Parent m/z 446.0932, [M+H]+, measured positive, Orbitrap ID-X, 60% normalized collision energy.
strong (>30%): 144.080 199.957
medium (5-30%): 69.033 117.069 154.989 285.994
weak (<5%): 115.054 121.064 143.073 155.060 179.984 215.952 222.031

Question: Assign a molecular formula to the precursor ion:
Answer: C21H21ClN3O4S+
Question: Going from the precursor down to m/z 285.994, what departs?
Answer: C10H12N2
Question: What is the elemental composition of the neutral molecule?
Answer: C21H20ClN3O4S
Question: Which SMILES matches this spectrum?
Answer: CC1CS(=O)(=O)N(c2ccc(C(=O)NCCc3c[nH]c4ccccc34)c(Cl)c2)C1=O
